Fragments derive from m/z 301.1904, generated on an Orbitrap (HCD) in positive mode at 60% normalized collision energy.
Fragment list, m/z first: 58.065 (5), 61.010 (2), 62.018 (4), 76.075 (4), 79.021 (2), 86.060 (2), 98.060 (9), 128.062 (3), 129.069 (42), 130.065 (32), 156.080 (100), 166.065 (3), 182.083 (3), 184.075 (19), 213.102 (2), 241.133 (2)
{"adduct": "[M+H]+", "neutral_mass": "300.1838", "fragments": "184.075 C12H10NO+, 156.080 C11H10N+, 130.065 C9H8N+, 129.069 C10H9+, 98.060 C5H8NO+, 58.065 C3H8N+", "formula": "C18H24N2O2", "groups": "lactam, benzene ring, indole", "smiles": "C(COC(C)C)CN1C(=O)CCC1c1c[nH]c2ccccc12"}
